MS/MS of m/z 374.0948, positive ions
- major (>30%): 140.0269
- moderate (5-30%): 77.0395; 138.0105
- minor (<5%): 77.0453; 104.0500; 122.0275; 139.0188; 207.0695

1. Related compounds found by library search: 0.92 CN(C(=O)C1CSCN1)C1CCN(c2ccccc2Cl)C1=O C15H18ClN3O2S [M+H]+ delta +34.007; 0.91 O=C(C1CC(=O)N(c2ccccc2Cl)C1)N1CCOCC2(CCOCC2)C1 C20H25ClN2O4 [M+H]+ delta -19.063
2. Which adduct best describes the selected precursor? [M+H]+
3. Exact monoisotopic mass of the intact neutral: 373.0863
4. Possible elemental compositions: C10H17F2N5O6S (+2.0 ppm), C15H20ClN3O4S (+3.3 ppm), C26H12FNO (-7.4 ppm); 131 CHNOPSFCl formulas within 10 ppm
5. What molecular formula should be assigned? C15H20ClN3O4S
6. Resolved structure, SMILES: CC(NS(C)(=O)=O)C(=O)N(C)C1CCN(c2ccccc2Cl)C1=O
7. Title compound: N-[1-(2-chlorophenyl)-2-oxopyrrolidin-3-yl]-2-methanesulfonamido-N-methylpropanamide
8. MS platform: Bruker timsTOF Pro 2
9. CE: 60 eV
10. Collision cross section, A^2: 179.6
